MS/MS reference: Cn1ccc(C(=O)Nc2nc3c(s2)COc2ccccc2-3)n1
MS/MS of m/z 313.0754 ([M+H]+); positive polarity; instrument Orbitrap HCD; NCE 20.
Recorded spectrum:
strong (>30%): 109.0392 [C5H5N2O+] 127.0497 313.0753 [C15H13N4O2S+]
medium (5-30%): 295.0648 [C15H11N4OS+]
weak (<5%): 203.0271 [C10H7N2OS+]
